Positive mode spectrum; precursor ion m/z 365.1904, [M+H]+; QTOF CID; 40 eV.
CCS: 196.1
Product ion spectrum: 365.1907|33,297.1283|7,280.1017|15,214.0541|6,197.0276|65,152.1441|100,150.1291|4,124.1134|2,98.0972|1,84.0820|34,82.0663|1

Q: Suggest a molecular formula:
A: C19H28N2O3S
Q: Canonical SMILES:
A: O=S(C)(=O)c1cc(C(=O)NC2CCN(C3CCCC3)CC2)ccc1C
